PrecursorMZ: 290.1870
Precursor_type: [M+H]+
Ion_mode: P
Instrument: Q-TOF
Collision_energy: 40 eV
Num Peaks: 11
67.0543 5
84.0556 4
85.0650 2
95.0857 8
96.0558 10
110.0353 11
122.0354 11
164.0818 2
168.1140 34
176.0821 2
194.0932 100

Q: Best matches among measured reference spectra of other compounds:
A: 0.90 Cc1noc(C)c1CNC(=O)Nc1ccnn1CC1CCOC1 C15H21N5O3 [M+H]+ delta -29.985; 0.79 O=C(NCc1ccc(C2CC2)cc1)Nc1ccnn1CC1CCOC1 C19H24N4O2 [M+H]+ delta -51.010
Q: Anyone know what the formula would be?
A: C16H23N3O2
Q: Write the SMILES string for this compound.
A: O=C(CC1=CCCCC1)Nc1ccnn1CC1CCOC1
